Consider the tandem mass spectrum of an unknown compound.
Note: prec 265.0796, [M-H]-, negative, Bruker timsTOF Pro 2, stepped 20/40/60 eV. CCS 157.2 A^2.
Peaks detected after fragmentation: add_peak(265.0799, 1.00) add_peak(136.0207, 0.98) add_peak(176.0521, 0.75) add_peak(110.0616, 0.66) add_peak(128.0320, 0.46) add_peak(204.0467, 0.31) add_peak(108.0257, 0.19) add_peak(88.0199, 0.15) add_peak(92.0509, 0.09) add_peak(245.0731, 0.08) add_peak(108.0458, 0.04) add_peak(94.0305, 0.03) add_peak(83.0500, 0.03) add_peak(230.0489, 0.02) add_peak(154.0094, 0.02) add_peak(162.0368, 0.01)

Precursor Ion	C13H11F2N2O2-
Formula	C13H12F2N2O2
Rdbe	8
Groups	amide, benzene ring, aryl fluoride
Smiles	c1cc(F)cc(NC(=O)Cc2c(C)noc2C)c1F
